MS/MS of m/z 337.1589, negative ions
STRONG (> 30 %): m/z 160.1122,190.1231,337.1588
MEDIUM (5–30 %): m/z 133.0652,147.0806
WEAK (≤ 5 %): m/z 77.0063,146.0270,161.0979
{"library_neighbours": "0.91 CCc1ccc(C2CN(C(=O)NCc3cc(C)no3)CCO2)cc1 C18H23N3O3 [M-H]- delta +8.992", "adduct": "[M-H]-", "neutral_mass": "338.1664", "candidate_formulas": "C17H26N2O3S (-0.7 ppm), C20H22F4 (+1.2 ppm), C17H23FN2O4 (+5.9 ppm), C13H22N8OS (+7.2 ppm), C19H24F2O3 (-9.4 ppm); 45 CHNOPSFCl formulas within 10 ppm", "formula": "C17H26N2O3S", "smiles": "CCc1ccc(C2CN(C(=O)NC(C)CS(C)=O)CCO2)cc1", "instrument": "Bruker timsTOF Pro 2", "collision_energy": "20 eV", "ccs": "189.9"}
